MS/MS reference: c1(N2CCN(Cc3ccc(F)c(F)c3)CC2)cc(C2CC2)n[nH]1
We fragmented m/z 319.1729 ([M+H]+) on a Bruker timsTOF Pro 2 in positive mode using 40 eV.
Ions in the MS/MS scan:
80.050 3
122.072 3
123.080 16
124.087 18
127.036 32
136.087 55
148.087 3
149.095 7
150.103 100
177.114 52
190.122 3
191.130 5
